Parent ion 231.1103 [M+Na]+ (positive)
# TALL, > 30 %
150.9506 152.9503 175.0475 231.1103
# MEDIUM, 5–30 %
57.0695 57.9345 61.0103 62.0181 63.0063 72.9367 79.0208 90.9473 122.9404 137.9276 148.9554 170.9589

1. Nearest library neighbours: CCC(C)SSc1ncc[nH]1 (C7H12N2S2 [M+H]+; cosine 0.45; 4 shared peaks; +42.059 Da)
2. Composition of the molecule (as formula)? C11H16N2O2
3. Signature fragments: 57.0695 = butyl cation
4. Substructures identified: carboxylic acid; pyrazole
5. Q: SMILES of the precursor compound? CC(C)(C)n1nc(C(=O)O)cc1C1CC1
6. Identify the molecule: 1-tert-butyl-5-cyclopropyl-1H-pyrazole-3-carboxylic acid
7. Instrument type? Orbitrap ID-X
8. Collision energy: NCE 20/30/60 merged
